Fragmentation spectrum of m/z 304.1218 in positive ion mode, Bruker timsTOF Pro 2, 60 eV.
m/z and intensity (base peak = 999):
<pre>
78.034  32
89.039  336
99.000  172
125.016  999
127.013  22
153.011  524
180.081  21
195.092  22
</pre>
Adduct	[M+H]+
Formula	C16H18ClN3O
Smiles	Cc1ccc(C(=O)Nc2cc(CN(C)C)ccn2)c(Cl)c1
